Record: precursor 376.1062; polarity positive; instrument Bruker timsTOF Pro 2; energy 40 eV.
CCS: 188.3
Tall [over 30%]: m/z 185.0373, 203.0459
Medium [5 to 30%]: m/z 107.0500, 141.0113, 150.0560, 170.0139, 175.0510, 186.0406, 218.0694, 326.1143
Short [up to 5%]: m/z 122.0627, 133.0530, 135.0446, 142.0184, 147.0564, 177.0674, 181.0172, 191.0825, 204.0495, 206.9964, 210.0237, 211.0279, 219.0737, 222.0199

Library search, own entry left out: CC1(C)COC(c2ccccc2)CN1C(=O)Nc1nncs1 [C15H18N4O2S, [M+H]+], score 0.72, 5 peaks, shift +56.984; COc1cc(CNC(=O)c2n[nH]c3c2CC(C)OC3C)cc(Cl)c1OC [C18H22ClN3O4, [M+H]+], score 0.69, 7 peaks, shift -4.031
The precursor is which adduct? [M+H]+
Chemical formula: C18H18ClN3O4
Which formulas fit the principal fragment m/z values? 326.1143 C17H16N3O4+, 203.0459 C10H7N2O3+, 185.0373 C9H10ClO2+, 175.0510 C9H7N2O2+, 107.0500 C7H7O+
Annotated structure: COc1ccc(Cc2noc(-c3noc4c3CCCC4)n2)c(Cl)c1OC
